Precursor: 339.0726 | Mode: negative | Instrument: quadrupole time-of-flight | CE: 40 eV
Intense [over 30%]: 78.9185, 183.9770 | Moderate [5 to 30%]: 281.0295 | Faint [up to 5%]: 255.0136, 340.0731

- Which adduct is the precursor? [M-H]-
- Enter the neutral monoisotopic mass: 340.0786
- Based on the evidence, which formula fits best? C15H21BrN2O2
- What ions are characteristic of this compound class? 78.9185 = bromide
- Substance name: N-(4-bromo-2-methylphenyl)-2-[cyclopropyl(3-hydroxypropyl)amino]acetamide
- Tentative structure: Cc1cc(Br)ccc1NC(=O)CN(CCCO)C1CC1
